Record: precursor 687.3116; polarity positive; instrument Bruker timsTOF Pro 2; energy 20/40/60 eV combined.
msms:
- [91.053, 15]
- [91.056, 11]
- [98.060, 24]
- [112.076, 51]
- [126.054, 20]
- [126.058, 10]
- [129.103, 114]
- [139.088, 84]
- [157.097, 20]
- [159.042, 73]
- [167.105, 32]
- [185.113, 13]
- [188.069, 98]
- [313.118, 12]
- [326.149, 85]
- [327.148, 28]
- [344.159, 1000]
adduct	[2M+H]+
formula	C16H20F3N3O2
fragments	344.159 C16H21F3N3O2+; 159.042 C8H6F3+; 129.103 C6H13N2O+; 112.076 C6H10NO+
smiles	CN1CC(NC(=O)CNC(c2ccccc2)C(F)(F)F)CCC1=O
name	N-(1-methyl-6-oxopiperidin-3-yl)-2-[(2,2,2-trifluoro-1-phenylethyl)amino]acetamide
